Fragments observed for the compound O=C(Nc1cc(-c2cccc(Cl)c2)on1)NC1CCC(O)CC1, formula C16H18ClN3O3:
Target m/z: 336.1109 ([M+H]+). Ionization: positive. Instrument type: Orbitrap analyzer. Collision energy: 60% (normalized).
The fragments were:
mz:69.9923 int:399
mz:79.0542 int:256 C6H7+
mz:81.0698 int:654 C6H9+
mz:113.0152 int:191 C6H6Cl+
mz:117.0573 int:167 C8H7N+
mz:122.9996 int:81
mz:125.0152 int:999 C7H6Cl+
mz:131.0603 int:118 C8H7N2+
mz:132.0683 int:130 C8H8N2+
mz:133.0522 int:699
mz:138.9946 int:365
mz:140.0261 int:978
mz:150.0105 int:391 C8H5ClN+
mz:158.0474 int:110
mz:160.0631 int:166
mz:166.0293 int:201
mz:168.0211 int:190
mz:195.0319 int:233 C9H8ClN2O+
mz:196.0161 int:161
mz:221.0114 int:252 C10H6ClN2O2+
